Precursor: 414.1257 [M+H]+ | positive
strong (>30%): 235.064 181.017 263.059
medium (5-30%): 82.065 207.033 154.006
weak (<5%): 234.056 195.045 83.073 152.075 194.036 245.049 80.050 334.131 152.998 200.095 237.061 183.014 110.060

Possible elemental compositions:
C10H22F3N5O7S (-1.9 ppm), C22H21FNO4P (-1.9 ppm), C18H24ClN3O4S (+2.0 ppm), C19H16F5N3O2 (+5.2 ppm), C19H14F3N7O (-6.7 ppm); 186 CHNOPSFCl formulas within 10 ppm
What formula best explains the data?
C18H24ClN3O4S
Annotate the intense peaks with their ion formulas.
263.059 C13H12ClN2O2+; 235.064 C12H12ClN2O+; 207.033 C10H8ClN2O+; 181.017 C8H6ClN2O+; 154.006 C7H5ClNO+; 83.073 C5H9N+; 82.065 C5H8N+
Q: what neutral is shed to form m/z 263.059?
C5H13NO2S
Which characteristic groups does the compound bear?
amide; sulfone; benzene ring; piperidine; aryl chloride
Candidate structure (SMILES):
CC(C)(CNC(=O)C1CCN(c2noc3ccc(Cl)cc23)CC1)S(C)(=O)=O
MS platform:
Bruker timsTOF Pro 2
Collision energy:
40 eV
Collision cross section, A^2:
188.9
